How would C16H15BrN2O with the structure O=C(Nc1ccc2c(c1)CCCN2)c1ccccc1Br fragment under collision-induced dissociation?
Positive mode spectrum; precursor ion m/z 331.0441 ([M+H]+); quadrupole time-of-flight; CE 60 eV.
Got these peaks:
Major (>30%): 154.9499 [C6H4Br+]; 182.9453 [C7H4BrO+]. Moderate (5-30%): 117.0589 [C8H7N+]; 122.0607 [C7H8NO+]; 132.0811 [C9H10N+]; 147.0922 [C9H11N2+].
Collision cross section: 168.1
